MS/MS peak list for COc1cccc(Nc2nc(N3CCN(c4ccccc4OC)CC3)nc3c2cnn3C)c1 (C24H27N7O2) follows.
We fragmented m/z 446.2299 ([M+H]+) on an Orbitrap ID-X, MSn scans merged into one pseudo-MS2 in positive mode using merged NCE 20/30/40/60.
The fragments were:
big peaks: 297.146 [C15H17N6O+], 446.229 [C24H28N7O2+] | mid-size peaks: 253.119 [C13H13N6+], 254.103 [C13H12N5O+], 281.115 [C14H13N6O+], 282.123, 295.130 [C15H15N6O+], 323.161 [C17H19N6O+]
